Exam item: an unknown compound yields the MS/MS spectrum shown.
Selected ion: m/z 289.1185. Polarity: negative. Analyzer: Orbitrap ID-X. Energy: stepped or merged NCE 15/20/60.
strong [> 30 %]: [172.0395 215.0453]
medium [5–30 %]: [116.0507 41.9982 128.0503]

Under [M-H]-, neutral M equals 289.1185 + 1.0073 = 290.1258 Da.
Mass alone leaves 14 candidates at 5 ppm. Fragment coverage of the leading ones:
C10H19ClN6O2 -0.1 ppm, 87%
C9H19N6O3P +0.5 ppm, 96%
C8H15FN8O3 +2.3 ppm, 100%
C15H18N2O4 -3.0 ppm, 100%
Fragment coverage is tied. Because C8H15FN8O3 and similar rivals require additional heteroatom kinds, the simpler C15H18N2O4 is chosen (-3.0 ppm; RDBE 8).
Fragments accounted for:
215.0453 C11H7N2O3-, loss of C4H10O
172.0395 C10H6NO2-, loss of C5H11NO2
128.0503 C9H6N-, loss of C6H11NO4
116.0507 C8H6N-, loss of C7H11NO4
41.9982 CNO-, loss of C14H17NO3; cyanate
Cleavage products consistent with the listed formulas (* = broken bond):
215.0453 *C(=O)NC(Cc1ccccc1C#N)C(=O)O
172.0395 *C(Cc1ccccc1C#N)C(=O)O
128.0503 *C(*)Cc1ccccc1C#N
116.0507 *Cc1ccccc1C#N
Record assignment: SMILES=CC(C)(C)OC(=O)NC(Cc1ccccc1C#N)C(=O)O; formula=C15H18N2O4
